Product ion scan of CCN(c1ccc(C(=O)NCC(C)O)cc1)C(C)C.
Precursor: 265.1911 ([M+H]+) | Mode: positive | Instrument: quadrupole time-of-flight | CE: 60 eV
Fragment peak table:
Major (>30%): [120.0450 [C7H6NO+]	92.0502 [C6H6N+]	148.0763 [C9H10NO+]	77.0391 [C6H5+]	93.0578 [C6H7N+]]
Moderate (5-30%): [120.0818 [C8H10N+]	149.0721	94.0659 [C6H8N+]]
